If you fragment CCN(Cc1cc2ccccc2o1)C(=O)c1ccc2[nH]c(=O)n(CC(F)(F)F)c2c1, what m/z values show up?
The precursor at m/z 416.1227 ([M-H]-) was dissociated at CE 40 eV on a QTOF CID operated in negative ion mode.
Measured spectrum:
     mass  height % annotation
 127.0299         6   C8H3N2-
 174.0920         2 C11H12NO-
 194.0300         9 C9H4F2N2O-
 198.0667         3 C11H8N3O-
 222.0244         3 C10H4F2N2O2-
 250.0436         5 C11H6F2N3O2-
 257.0714         2
 264.0588         6 C12H8F2N3O2-
 299.0696         4
 318.1242        14 C19H16N3O2-
 328.1080         3 C20H14N3O2-
 348.1151       100 C20H15FN3O2-
 376.1091         6 C21H15FN3O3-
 396.1154        47 C21H16F2N3O3-
